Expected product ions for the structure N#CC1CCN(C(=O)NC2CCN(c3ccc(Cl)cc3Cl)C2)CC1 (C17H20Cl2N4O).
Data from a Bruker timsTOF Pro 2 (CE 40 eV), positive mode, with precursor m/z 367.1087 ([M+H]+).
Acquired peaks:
94.0660;16
109.0766;4
111.0925;14
137.0720;56
171.9725;17
173.9880;10
206.1297;9
212.0039;15
214.0191;100
228.9935;11
257.0251;83
